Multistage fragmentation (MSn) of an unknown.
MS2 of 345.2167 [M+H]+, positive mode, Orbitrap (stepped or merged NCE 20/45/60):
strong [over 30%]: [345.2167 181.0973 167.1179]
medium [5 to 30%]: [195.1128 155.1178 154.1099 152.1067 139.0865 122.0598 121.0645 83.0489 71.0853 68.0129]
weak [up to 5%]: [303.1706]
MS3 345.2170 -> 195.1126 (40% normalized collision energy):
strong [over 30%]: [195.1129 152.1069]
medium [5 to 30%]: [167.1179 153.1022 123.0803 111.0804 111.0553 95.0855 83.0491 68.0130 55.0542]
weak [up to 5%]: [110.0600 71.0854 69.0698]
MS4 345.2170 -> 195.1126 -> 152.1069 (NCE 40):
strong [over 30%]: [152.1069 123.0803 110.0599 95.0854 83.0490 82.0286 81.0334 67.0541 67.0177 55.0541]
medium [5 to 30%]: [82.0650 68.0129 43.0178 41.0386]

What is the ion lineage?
C20H29N2O3+ -(C10H14O)-> C10H15N2O2+ -(CHNO)-> C9H14NO+
Anyone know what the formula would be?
C20H28N2O3
Write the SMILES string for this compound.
Cc1ccc(C(C)C)c(OCC(=O)NN=C2CC(=O)CC(C)(C)C2)c1
